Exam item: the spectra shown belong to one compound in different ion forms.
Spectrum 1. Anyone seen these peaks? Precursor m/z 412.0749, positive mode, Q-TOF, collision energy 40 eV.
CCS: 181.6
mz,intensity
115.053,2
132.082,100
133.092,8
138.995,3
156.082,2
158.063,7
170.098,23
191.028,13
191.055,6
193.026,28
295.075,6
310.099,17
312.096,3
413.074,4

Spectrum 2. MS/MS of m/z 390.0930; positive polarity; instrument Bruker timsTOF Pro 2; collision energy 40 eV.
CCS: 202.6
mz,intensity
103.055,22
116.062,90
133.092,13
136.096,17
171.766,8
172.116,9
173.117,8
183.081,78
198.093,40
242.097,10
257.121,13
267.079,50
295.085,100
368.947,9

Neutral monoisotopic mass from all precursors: 389.0857 from 412.0749 as [M+Na]+, 389.0857 from 390.0930 as [M+H]+.
FORMULA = C20H20ClNO3S
FRAGMENTS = from the [M+H]+ precursor, 242.097 C18H12N+, 198.093 C13H12NO+, 183.081 C13H11O+, 116.062 C9H8+, 103.055 C8H7+
SMILES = Cc1c(CS(C)(=O)=O)cccc1NCc1ccc(-c2ccccc2Cl)o1
